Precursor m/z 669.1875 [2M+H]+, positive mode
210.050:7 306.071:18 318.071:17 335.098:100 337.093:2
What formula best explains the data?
C15H15FN4O2S
Major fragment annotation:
335.098 C15H16FN4O2S+, 306.071 C14H13FN3O2S+
Functional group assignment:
amide; lactam; benzene ring; aryl fluoride
Structural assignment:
O=C1CCC(C(=O)Nc2nnc(Cc3ccc(F)cc3)s2)CN1
Instrument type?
Bruker timsTOF Pro 2
Which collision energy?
40 eV
Collision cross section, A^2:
241.3
